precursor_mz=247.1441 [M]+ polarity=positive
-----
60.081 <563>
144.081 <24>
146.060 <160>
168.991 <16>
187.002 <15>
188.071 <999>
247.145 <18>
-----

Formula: C14H19N2O2+
Fragments: 188.071 C11H10NO2+, 60.081 C3H10N+
Diagnostic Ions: 60.081 = protonated trimethylamine
Class: Amino acids, peptides, and analogues
Np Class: Alkaloids > Tryptophan alkaloids > Simple indole alkaloids
Groups: carboxylic acid, quaternary ammonium, benzene ring, indole
Smiles: C[N+](C)(C)C(Cc1c[nH]c2ccccc12)C(=O)O
Name: Hypaphorine
Reported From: Erythrina suberosa, Pisolithus tinctorius and others
Instrument: Orbitrap ID-X
Collision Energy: NCE 20
